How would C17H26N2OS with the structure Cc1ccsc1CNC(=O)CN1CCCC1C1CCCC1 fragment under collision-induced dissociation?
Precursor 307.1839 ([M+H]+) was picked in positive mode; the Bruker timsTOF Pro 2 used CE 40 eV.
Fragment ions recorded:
strong (>30%): 111.0268 [C6H7S+]
medium (5-30%): 84.0807 [C5H10N+] 152.1438 [C10H18N+]
weak (<5%): 77.0386 [C6H5+] 81.0697 [C6H9+]
CCS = 178.6
